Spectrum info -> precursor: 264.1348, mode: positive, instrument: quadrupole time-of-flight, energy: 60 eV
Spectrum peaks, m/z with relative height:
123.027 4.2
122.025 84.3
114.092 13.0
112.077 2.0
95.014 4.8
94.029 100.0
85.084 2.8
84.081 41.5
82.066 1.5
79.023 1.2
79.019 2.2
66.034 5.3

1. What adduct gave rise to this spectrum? [M+H]+
2. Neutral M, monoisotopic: 263.1270
3. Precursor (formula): C13H18N3O3+
4. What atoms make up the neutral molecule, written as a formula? C13H17N3O3
5. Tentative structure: CNC(=O)C1CCCN(C(=O)c2ccc(O)nc2)C1
